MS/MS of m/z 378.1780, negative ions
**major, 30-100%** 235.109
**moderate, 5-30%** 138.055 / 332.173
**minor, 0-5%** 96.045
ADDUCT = [M+HCOO]-
NEUTRAL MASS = 333.1801
FORMULA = C16H23N5O3
GROUPS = amide, alcohol, tertiary amine, piperidine, furan
SMILES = Cn1cnnc1CC1(O)CCCN(CC(=O)NCc2ccco2)C1
INSTRUMENT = Bruker timsTOF Pro 2
COLLISION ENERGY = 20 eV
CCS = 187.8
